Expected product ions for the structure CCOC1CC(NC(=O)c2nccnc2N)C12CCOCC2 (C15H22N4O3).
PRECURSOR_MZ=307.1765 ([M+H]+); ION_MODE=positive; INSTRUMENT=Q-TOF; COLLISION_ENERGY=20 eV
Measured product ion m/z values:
79.0540	6
81.0697	3
91.0548	3
93.0701	20
94.0403	5
95.0859	12
105.0703	13
122.0356	23
122.0967	5
123.0809	64
139.0618	34
140.1075	13
151.0619	50
165.0779	15
225.1141	2
231.1253	4
243.1246	9
261.1356	83
307.1775	100
Collision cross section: 183.6
